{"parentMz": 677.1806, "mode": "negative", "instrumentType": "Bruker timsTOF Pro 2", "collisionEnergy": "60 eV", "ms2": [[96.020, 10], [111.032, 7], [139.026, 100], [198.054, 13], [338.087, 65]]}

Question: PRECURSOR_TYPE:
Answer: [2M-H]-
Question: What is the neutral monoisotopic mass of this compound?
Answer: 339.0943
Question: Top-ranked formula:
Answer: C14H12F3N5O2
Question: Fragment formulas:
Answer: 338.087 C14H11F3N5O2-, 139.026 C4H3N4O2-, 96.020 C3H2N3O-
Question: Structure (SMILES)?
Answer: Cn1c(C(=O)NCc2n[nH]c(=O)[nH]2)cc2cc(C(F)(F)F)ccc21
Question: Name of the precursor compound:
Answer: 1-methyl-N-[(5-oxo-4,5-dihydro-1H-1,2,4-triazol-3-yl)methyl]-5-(trifluoromethyl)-1H-indole-2-carboxamide
